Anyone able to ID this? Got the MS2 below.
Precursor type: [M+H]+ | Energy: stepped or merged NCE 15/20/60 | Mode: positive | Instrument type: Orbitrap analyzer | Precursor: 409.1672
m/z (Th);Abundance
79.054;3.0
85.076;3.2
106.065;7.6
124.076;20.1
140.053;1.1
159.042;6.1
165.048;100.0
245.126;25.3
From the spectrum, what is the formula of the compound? C20H23F3N4S
Propose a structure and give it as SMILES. Cc1cc(C)nc(NC(=S)N2CCN(Cc3ccc(C(F)(F)F)cc3)CC2)c1
